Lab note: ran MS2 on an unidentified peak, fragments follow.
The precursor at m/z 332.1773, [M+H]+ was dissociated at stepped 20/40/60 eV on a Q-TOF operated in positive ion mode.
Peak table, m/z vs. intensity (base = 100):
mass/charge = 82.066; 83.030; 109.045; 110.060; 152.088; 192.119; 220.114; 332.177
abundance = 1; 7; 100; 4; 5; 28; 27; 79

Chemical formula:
C18H22FN3O2
Structure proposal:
Cc1cc(CNC(=O)C2CCCN(Cc3cccc(F)c3)C2)no1
